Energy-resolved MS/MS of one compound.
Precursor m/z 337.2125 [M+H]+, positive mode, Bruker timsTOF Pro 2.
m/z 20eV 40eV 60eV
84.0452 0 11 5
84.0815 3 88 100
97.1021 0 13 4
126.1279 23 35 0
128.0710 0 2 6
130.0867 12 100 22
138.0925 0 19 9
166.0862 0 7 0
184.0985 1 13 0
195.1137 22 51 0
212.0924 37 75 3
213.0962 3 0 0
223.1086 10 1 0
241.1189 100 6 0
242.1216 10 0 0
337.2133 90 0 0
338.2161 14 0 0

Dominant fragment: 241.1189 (C11H17N2O4+) at low energy, 84.0815 (C5H10N+) at high energy.
1. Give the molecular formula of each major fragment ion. 241.1189 C11H17N2O4+; 212.0924 C10H14NO4+; 195.1137 C10H15N2O2+; 184.0985 C9H14NO3+; 138.0925 C8H12NO+; 130.0867 C6H12NO2+; 126.1279 C8H16N+; 97.1021 C7H13+
2. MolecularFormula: C18H28N2O4
3. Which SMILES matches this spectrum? O=C(O)C1CCCCN1C(=O)C1CC(=O)N(C2CCCCCC2)C1
